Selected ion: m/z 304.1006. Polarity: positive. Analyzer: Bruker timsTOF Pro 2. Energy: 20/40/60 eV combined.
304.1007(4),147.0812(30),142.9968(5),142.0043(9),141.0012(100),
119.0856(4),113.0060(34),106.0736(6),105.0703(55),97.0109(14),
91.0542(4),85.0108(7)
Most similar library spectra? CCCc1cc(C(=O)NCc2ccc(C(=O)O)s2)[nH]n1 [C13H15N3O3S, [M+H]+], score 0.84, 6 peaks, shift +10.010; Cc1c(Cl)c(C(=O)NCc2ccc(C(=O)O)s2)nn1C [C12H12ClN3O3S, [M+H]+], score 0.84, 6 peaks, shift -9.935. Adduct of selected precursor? [M+H]+. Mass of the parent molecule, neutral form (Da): 303.0929. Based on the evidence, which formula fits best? C16H17NO3S. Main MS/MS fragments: 147.0812 C10H11O+, 141.0012 C6H5O2S+, 113.0060 C5H5OS+, 105.0703 C8H9+, 97.0109 C5H5S+. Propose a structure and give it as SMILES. CC(CC(=O)NCc1ccc(C(=O)O)s1)c1ccccc1. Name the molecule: 5-[(3-phenylbutanamido)methyl]thiophene-2-carboxylic acid.
